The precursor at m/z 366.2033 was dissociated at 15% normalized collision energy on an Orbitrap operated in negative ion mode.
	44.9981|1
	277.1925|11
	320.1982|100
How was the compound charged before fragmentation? [M+HCOO]-. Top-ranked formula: C17H27N3O3. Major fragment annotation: 320.1982 C17H26N3O3-. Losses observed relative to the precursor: CH2O2 (formic acid from the adduct) to 320.1982. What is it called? 4-cyclohexyl-N-[(1-ethyl-2,4-dioxo-1,2,3,4-tetrahydropyrimidin-5-yl)methyl]butanamide. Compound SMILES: CCn1cc(CNC(=O)CCCC2CCCCC2)c(=O)[nH]c1=O.
